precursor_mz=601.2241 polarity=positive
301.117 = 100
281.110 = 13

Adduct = [2M+H]+
Formula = C14H15F3N2O2
Smiles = Cc1cc(C(F)(F)F)ccc1CNC(=O)C1CNC(=O)C1
Name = N-{[2-methyl-4-(trifluoromethyl)phenyl]methyl}-5-oxopyrrolidine-3-carboxamide
Instrument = Bruker timsTOF Pro 2
Collision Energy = 20 eV
Ccs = 221.6
